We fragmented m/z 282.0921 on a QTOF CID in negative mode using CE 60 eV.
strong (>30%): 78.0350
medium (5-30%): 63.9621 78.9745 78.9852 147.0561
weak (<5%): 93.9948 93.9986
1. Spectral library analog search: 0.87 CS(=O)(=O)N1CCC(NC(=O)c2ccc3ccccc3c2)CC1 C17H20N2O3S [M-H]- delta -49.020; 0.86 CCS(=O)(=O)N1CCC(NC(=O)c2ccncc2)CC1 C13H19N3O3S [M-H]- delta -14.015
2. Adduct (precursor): [M-H]-
3. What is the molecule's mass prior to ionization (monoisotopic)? 283.0991
4. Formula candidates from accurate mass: C12H17N3O3S (+1.1 ppm), C20H13NO (-1.2 ppm), C15H13F4N (+3.4 ppm), C12H20ClF2NS (+7.3 ppm); 31 CHNOPSFCl formulas within 10 ppm
5. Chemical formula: C12H17N3O3S
6. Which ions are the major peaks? 147.0561 C8H7N2O-, 78.9852 CH3O2S-, 78.9745 HNO2S-, 78.0350 C5H4N-, 63.9621 O2S-
7. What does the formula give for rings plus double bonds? 6
8. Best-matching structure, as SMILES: CS(=O)(=O)N1CCC(NC(=O)c2ccncc2)CC1
9. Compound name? N-(1-methanesulfonylpiperidin-4-yl)pyridine-4-carboxamide
